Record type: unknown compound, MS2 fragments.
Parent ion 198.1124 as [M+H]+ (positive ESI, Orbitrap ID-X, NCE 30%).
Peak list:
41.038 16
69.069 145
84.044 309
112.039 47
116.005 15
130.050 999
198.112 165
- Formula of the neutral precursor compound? C10H15NO3
- Best-matching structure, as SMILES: C(=O)(O)C1CC(=O)N(C2CCCC2)C1
- Which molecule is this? 1-cyclopentyl-5-oxopyrrolidine-3-carboxylic acid
